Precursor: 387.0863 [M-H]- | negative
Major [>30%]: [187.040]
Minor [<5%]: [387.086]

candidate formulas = C10H18ClF5N4O4 (-0.3 ppm), C8H21Cl2F3N8S (-0.8 ppm), C11H16F4N6O3S (-1.3 ppm), C23H16O6 (-2.9 ppm), C15H23ClF2O5S (+3.3 ppm); 89 CHNOPSFCl formulas within 5 ppm
formula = C23H16O6
fragments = 187.040 C11H7O3-
class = Naphthalenes / Naphthalenecarboxylic acids and derivatives
smiles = O=C(O)c1cc2ccccc2c(Cc2c(O)c(C(=O)O)cc3ccccc23)c1O
name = Pamoic acid
instrument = Orbitrap ID-X
collision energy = 15% (normalized)
